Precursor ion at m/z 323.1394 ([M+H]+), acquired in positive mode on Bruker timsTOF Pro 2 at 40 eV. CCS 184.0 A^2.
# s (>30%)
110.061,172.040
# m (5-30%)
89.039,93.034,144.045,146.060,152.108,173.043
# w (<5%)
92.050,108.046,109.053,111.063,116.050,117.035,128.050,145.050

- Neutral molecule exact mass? 322.1317
- Report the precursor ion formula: C19H19N2O3+
- Formula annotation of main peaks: 172.040 C10H6NO2+, 152.108 C9H14NO+, 146.060 C9H8NO+, 144.045 C9H6NO+, 128.050 C9H6N+, 110.061 C6H8NO+, 93.034 C6H5O+, 89.039 C7H5+
- Deduce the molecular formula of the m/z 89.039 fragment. C7H5+
- From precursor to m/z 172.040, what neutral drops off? C9H13NO
- What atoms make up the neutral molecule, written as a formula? C19H18N2O3
- Which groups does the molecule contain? amide; benzene ring; pyridine
- Predicted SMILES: CCCOc1ccc(NC(=O)c2c[nH]c(=O)c3ccccc23)cc1
